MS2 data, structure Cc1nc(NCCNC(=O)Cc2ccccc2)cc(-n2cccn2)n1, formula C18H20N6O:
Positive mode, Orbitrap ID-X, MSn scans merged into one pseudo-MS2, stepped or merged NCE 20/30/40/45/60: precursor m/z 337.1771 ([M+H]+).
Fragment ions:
mz 44.0495; height 9; assignment C2H6N+ / mz 65.0385; height 12 / mz 67.0290; height 52; assignment C3H3N2+ / mz 69.0446; height 11; assignment C3H5N2+ / mz 91.0541; height 64; assignment C7H7+ / mz 93.0446; height 10; assignment C5H5N2+ / mz 148.0742; height 10; assignment C7H8N4+ / mz 162.0913; height 59; assignment C10H12NO+ / mz 176.0931; height 88; assignment C8H10N5+ / mz 202.1087; height 96; assignment C10H12N5+ / mz 319.1665; height 45; assignment C18H19N6+ / mz 337.1772; height 100; assignment C18H21N6O+.
